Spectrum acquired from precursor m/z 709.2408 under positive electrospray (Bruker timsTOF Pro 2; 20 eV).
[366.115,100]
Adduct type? [2M+Na]+. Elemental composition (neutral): C14H16F3N5O2.
